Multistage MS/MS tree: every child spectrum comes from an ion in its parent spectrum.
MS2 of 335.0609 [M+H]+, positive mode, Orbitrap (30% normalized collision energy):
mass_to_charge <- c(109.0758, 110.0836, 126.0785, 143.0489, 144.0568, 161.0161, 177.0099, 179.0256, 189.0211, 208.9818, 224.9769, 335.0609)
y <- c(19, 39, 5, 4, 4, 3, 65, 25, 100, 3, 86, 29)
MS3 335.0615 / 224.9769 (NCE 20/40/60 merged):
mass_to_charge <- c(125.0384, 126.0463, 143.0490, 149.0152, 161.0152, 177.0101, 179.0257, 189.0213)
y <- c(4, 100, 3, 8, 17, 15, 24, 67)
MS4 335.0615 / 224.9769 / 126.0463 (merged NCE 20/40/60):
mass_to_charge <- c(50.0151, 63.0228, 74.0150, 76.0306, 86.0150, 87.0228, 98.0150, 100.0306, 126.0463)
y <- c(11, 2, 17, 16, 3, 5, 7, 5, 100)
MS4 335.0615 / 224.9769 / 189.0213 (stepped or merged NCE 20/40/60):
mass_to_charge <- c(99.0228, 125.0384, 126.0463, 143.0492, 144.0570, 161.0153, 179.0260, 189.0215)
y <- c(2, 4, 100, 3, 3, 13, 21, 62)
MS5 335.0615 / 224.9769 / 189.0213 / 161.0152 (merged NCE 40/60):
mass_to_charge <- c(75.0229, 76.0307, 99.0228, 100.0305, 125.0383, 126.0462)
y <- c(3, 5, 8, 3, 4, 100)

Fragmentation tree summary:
C16H16ClN2O2S+, minus C6H10N2 gives C10H6ClO2S+, minus ClO2S gives C10H6+
{"formula": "C16H15ClN2O2S", "smiles": "CCc1nc(C)cn1S(=O)(=O)c1ccc(Cl)c2ccccc12", "name": "1-[(4-chloro-1-naphthyl)sulfonyl]-2-ethyl-4-methyl-1H-imidazole"}
